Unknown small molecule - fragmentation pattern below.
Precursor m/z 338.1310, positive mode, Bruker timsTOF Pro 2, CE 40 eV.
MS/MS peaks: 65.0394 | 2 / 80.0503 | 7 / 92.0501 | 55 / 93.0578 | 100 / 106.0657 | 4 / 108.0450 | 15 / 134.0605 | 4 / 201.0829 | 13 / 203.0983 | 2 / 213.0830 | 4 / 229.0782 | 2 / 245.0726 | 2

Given [M+H]+, one obtains M = 338.1310 - 1.0073 = 337.1237 Da.
60 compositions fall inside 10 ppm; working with C19H16FN3O2 (+3.2 ppm; RDBE 13).
Formulas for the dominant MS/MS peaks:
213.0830 C13H10FN2+, loss of C6H7NO2
201.0829 C12H10FN2+, loss of C7H7NO2
134.0605 C8H8NO+, loss of C11H9FN2O
93.0578 C6H7N+, loss of C13H10FN2O2
Output: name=3-cyclopropyl-N-(4-fluorophenyl)-N-[(pyridin-3-yl)methyl]-1,2-oxazole-5-carboxamide; formula=C19H16FN3O2; smiles=O=C(c1cc(C2CC2)no1)N(Cc1cccnc1)c1ccc(F)cc1
